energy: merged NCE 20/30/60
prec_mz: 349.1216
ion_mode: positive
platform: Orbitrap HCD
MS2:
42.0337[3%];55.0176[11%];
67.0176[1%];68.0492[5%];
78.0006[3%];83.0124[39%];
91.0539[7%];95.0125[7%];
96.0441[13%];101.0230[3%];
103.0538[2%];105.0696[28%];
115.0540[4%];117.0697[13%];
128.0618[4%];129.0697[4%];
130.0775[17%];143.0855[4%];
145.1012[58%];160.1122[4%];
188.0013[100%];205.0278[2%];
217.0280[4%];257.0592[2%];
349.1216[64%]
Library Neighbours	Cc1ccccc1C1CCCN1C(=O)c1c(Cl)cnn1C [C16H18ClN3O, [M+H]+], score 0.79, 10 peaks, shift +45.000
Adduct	[M+H]+
Formula	C17H20N2O4S
Groups	amide; sulfonamide; benzene ring; pyrrolidine; furan
Smiles	c1c(C(=O)N2CCC(c3ccccc3C)C2)coc1S(=O)(=O)NC
